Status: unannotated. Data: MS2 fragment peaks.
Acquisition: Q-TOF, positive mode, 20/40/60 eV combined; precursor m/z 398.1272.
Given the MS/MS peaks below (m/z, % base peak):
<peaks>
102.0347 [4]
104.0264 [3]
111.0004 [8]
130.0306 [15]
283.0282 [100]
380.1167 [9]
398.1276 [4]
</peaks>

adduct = [M+H]+
formula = C21H20ClN3O3
rdbe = 13
groups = amide; alcohol; benzene ring; piperidine; aryl chloride
smiles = CC1(O)CCCN(C(=O)c2ccccc2-c2nc(-c3cccc(Cl)c3)no2)C1
